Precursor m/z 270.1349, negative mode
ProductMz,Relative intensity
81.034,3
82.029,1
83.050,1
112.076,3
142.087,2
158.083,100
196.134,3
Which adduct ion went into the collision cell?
[M-H]-
Possible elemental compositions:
C9H17F4N5 (+0.6 ppm), C13H21NO5 (+0.8 ppm), C8H22ClN5O3 (+3.9 ppm), C11H18FN5O2 (-8.4 ppm); 13 CHNOPSFCl formulas within 10 ppm
What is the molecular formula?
C13H21NO5
Report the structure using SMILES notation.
O=C(O)CN(C(=O)CC1CCCO1)C1CCOCC1
MS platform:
Bruker timsTOF Pro 2
Collision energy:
40 eV
Collision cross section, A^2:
188.6
